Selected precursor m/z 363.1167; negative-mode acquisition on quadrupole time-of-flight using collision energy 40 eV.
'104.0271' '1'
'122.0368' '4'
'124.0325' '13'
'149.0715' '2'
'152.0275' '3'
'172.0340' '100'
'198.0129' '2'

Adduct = [M-H]-
Formula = C18H18F2N2O4
Precursor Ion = C18H17F2N2O4-
Fragments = 172.0340 C8H6F2O2-; 124.0325 C7H5FO-; 122.0368 C7H6O2-
Smiles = COc1ccc(CC(=O)Nc2cnc3c(c2)COCC3)cc1OC(F)F
